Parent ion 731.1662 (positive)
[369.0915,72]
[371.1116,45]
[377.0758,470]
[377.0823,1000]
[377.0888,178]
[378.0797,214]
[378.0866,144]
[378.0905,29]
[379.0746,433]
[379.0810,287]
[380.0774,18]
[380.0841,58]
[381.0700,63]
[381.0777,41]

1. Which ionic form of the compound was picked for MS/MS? [2M+Na]+
2. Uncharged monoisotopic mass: 354.0902
3. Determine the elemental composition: C17H20Cl2N2O2
4. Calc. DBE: 8
5. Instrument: Bruker timsTOF Pro 2
6. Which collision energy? 20/40/60 eV combined
7. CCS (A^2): 256.9
